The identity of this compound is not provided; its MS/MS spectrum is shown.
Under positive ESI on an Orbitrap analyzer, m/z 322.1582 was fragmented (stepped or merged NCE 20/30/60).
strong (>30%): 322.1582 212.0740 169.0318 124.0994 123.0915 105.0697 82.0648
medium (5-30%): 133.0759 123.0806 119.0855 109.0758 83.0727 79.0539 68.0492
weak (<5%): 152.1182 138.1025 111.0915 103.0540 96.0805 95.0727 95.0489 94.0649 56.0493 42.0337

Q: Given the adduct [M+H]+, what is the neutral mass? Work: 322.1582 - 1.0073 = 321.1509 Da.
Mass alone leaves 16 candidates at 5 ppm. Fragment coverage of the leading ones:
C16H23N3O2S -0.5 ppm, 100%
C14H17F2N7 -1.3 ppm, 94%
C13H24FN3O3S -4.1 ppm, 96%
Fragment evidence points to C16H23N3O2S; deviation -0.5 ppm, 7 rings plus double bonds.
Top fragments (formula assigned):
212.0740 C10H14NO2S+, loss of C6H10N2
169.0318 C8H9O2S+, loss of C8H15N3
133.0759 C8H9N2+, loss of C8H15NO2S
124.0994 C7H12N2+, loss of C9H12NO2S
123.0915 C7H11N2+, loss of C9H13NO2S
109.0758 C6H9N2+, loss of C10H15NO2S
105.0697 C8H9+, loss of C8H15N3O2S
Fragment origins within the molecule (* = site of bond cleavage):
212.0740 *CN(C)S(=O)(=O)c1cc(C)ccc1C
169.0318 *S(=O)(=O)c1cc(C)ccc1C
124.0994 *Cc1c(C)nn(C)c1C
123.0915 *Cc1c(C)nn(C)c1C
Name: N,2,5-trimethyl-N-[(1,3,5-trimethyl-1H-pyrazol-4-yl)methyl]benzenesulfonamide; Formula: C16H23N3O2S; SMILES: O=S(=O)(c1cc(C)ccc1C)N(C)Cc1c(C)nn(C)c1C
